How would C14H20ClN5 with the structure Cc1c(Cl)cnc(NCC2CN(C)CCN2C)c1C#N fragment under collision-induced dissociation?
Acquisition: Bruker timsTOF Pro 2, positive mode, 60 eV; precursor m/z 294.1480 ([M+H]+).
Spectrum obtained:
above 30% of base peak: 70.0652 [C4H8N+], 82.0653 [C5H8N+], 84.0808 [C5H10N+], 97.0765 [C5H9N2+], 112.1001 [C6H12N2+], 115.0296 [C7H3N2+], 151.0061 [C7H4ClN2+] | 5-30%: 117.0445 [C7H5N2+], 123.9951 [C6H3ClN+], 180.0322 [C8H7ClN3+], 206.0477 [C10H9ClN3+]
CCS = 169.7
